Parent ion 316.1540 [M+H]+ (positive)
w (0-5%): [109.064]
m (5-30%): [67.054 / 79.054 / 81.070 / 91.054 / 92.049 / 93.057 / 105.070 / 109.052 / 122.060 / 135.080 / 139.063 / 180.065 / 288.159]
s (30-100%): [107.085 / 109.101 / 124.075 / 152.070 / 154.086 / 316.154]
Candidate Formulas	C18H21NO4 (-1.1 ppm), C9H23FN5O4P (-1.4 ppm), C12H22N5O3P (+2.2 ppm), C13H24F3NO2S (-4.0 ppm); 19 CHNOPSFCl formulas within 5 ppm
Formula	C18H21NO4
Smiles	CC1=C(C)CC2C(=O)N(c3ccc(OC)cc3OC)C(=O)C2C1
Instrument	Orbitrap ID-X
Collision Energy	merged NCE 20/30/60
